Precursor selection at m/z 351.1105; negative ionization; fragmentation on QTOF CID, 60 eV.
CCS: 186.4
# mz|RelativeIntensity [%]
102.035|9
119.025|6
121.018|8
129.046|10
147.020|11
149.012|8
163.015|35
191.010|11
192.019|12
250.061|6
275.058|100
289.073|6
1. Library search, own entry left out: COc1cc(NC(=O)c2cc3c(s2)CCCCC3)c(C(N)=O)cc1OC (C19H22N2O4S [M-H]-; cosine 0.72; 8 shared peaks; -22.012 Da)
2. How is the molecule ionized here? [M-H]-
3. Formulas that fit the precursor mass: C18H16N4O4 (+1.8 ppm), C11H18F6N4S (+6.1 ppm), C16H15F3N4O2 (+8.7 ppm), C14H12N10O2 (+9.4 ppm); 91 CHNOPSFCl formulas within 10 ppm
4. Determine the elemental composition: C18H16N4O4
5. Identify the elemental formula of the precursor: C18H15N4O4-
6. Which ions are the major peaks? 289.073 C16H9N4O2-; 275.058 C15H7N4O2-; 129.046 C8H5N2-; 102.035 C7H4N-
7. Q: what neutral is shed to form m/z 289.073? C2H6O2
8. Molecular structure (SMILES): COc1cc(NC(=O)c2cnc3ccccc3n2)c(C(N)=O)cc1OC
